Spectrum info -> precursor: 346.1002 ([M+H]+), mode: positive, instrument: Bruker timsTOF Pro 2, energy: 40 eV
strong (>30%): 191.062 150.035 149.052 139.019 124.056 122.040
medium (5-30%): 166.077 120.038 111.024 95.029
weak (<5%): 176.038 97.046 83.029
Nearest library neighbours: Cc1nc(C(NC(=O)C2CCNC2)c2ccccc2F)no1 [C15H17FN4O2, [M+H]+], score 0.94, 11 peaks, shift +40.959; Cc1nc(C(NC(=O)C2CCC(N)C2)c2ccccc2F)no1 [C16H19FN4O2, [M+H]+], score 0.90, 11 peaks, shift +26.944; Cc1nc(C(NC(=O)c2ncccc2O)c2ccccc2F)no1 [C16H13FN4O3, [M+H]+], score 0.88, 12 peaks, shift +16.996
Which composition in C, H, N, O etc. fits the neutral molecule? C17H13F2N3O3
PRECURSOR_FORMULA: C17H14F2N3O3+
Substructure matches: amide, phenol, benzene ring, aryl fluoride
Report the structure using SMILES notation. c1(O)ccc(F)cc1C(=O)NC(c1noc(C)n1)c1ccccc1F
